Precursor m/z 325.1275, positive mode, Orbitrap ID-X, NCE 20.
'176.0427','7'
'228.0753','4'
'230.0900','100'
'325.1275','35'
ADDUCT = [M+H]+
FORMULA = C15H15F3N4O
SMILES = FC(F)(F)c1ccnc(N2CCC(COc3ccccn3)C2)n1
